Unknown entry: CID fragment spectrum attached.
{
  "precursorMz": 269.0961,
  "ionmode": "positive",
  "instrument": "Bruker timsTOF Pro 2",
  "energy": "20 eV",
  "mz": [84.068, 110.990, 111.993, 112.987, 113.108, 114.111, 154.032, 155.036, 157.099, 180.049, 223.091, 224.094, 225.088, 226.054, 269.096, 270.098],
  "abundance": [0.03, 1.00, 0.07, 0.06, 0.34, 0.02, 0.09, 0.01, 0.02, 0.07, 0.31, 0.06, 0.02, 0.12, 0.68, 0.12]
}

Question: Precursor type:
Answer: [M+H]+
Question: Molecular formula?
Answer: C12H16N2O3S
Question: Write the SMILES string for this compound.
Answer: CC(C(=O)O)N1CCN(C(=O)c2cccs2)CC1
Question: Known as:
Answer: 2-[4-(thiophene-2-carbonyl)piperazin-1-yl]propanoic acid
